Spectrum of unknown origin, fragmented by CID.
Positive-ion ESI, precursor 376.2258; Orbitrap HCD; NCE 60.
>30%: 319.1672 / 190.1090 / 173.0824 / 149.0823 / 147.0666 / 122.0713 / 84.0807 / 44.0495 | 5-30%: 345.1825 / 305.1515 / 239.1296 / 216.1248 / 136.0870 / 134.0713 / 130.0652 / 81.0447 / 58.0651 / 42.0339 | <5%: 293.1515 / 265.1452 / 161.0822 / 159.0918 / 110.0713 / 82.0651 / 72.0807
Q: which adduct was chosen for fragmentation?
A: [M+H]+
Q: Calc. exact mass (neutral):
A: 375.2171
Q: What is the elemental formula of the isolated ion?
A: C21H26N7+
Q: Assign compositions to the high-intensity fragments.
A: 319.1672 C18H19N6+, 190.1090 C9H12N5+, 173.0824 C9H9N4+
Q: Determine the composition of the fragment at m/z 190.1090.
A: C9H12N5+
Q: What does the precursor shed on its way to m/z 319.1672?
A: C3H7N
Q: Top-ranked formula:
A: C21H25N7
Q: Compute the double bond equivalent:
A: 13
Q: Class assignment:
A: Piperazines
Q: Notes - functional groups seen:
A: tertiary amine, benzene ring, piperazine, pyrazole, pyrimidine
Q: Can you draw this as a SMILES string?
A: Cc1cc(Nc2cc(N3CCN(C)CC3)nc(C=Cc3ccccc3)n2)n[nH]1
